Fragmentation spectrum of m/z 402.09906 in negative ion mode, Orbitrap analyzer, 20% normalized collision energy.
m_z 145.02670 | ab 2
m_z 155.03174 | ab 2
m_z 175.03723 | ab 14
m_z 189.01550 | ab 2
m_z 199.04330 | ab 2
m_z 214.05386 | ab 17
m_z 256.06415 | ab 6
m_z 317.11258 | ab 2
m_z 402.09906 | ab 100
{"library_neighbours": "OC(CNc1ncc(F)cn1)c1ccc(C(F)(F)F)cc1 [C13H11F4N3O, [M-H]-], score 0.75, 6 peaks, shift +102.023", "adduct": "[M-H]-", "formula": "C18H20F3NO4S", "fragments": "256.06415 C11H14NO4S-, 214.05386 C9H12NO3S-, 175.03723 C8H6F3O-", "smiles": "CCOc1ccc(S(=O)(=O)NCC(O)c2ccc(C(F)(F)F)cc2)cc1C"}
